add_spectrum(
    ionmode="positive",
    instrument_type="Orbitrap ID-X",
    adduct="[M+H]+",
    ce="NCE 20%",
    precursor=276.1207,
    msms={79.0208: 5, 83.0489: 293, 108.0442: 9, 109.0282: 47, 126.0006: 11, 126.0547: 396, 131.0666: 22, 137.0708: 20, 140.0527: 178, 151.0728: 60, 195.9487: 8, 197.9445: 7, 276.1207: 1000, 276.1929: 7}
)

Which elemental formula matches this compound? C13H16F3NO2. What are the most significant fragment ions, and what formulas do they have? 151.0728 C7H10F3+, 126.0547 C6H8NO2+, 109.0282 C6H5O2+, 83.0489 C5H7O+. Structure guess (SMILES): Cc1cc(C(=O)NC2CCC(C(F)(F)F)CC2)co1.
